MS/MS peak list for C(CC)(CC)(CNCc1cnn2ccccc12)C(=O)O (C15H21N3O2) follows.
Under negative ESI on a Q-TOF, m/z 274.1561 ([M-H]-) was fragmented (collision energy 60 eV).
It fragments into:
mz = 118.0545, 117.0460, 90.0360, 89.0399
abundance = 23, 999, 144, 248
